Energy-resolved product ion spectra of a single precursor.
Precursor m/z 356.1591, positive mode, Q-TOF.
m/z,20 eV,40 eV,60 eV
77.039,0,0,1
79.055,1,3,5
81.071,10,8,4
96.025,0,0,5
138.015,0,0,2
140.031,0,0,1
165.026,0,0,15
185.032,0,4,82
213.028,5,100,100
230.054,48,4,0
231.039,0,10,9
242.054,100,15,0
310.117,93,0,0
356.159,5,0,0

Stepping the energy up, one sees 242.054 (C10H7F3N3O+) lose its lead to 213.028 (C9H4F3N2O+).
Question: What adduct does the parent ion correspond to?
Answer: [M+H]+
Question: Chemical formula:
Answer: C17H20F3N3O2
Question: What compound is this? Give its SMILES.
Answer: CCOC1(C)CCN(C(=O)c2cccn3cc(C(F)(F)F)nc23)CC1
